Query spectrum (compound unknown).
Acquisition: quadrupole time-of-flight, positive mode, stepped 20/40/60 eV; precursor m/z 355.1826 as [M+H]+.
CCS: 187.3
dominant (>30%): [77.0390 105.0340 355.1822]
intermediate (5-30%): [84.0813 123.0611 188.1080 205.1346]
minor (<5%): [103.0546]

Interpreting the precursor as [M+H]+ gives M = 355.1826 - 1.0073, i.e. 354.1753 Da.
Taking C21H23FN2O2 from the 48 candidates at 10 ppm (+2.7 ppm error, RDBE 11).
Subformula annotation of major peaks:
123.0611 C8H8F+, loss of C13H16N2O2
105.0340 C7H5O+, loss of C14H19FN2O; benzoyl
103.0546 C8H7+, loss of C13H17FN2O2
84.0813 C5H10N+, loss of C16H14FNO2; tetrahydropyridinium (piperidine type)
77.0390 C6H5+, loss of C15H19FN2O2; phenyl
Portions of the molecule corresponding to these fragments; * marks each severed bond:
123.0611 *C(C)c1cccc(F)c1
105.0340 *C(=O)c1ccccc1
103.0546 *c1cccc(C(*)C)c1
84.0813 *C1CCN(*)CC1
Solution: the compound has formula C21H23FN2O2 and SMILES C1CC(NC(=O)C(C)c2cccc(F)c2)CCN1C(=O)c1ccccc1.
